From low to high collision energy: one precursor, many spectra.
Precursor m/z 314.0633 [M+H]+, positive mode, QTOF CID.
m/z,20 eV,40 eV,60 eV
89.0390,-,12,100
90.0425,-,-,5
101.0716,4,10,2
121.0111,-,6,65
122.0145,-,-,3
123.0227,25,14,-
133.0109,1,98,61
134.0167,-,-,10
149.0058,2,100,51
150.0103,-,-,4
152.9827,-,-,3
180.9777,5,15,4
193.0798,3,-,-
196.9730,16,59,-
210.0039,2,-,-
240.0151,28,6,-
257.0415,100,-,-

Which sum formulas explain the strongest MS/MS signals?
257.0415 C10H13N2O2S2+, 240.0151 C10H10NO2S2+, 196.9730 C8H5O2S2+, 180.9777 C8H5OS2+, 133.0109 C8H5S+
What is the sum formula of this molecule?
C12H15N3O3S2
Name:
1-[2-(1-benzothiophene-3-sulfonamido)ethyl]-3-methylurea
What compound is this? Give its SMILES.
CNC(=O)NCCNS(=O)(=O)c1csc2ccccc12
